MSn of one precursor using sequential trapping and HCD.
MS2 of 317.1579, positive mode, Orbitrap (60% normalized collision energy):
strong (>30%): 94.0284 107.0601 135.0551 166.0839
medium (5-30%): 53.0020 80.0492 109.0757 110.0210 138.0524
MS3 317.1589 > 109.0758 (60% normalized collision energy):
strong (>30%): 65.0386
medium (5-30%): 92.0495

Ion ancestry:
C14H20F3N4O+ -(C8H11F3N2O)-> C6H9N2+
ADDUCT	[M+H]+
FORMULA	C14H19F3N4O
SMILES	Cc1ncc(C(=O)NC2CCCN(CC(F)(F)F)C2)c(C)n1
